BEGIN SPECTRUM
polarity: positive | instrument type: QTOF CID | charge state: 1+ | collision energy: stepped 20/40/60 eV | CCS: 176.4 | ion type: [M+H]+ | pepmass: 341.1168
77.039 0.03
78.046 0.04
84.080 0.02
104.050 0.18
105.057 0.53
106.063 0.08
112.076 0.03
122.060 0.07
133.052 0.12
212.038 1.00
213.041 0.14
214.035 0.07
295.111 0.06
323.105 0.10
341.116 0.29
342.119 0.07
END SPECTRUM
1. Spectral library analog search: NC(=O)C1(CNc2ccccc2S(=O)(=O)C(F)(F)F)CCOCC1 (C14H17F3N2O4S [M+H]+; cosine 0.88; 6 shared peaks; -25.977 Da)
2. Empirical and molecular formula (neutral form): C15H20N2O5S
3. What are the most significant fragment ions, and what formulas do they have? 323.105 C15H19N2O4S+; 295.111 C14H19N2O3S+; 212.038 C9H10NO3S+; 133.052 C8H7NO+; 122.060 C7H8NO+; 105.057 C7H7N+; 104.050 C7H6N+; 78.046 C6H6+
4. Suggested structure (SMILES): Cc1ccc(C(=O)N2CCCC(C(=O)O)C2)cc1NS(C)(=O)=O
5. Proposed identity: 1-(3-methanesulfonamido-4-methylbenzoyl)piperidine-3-carboxylic acid
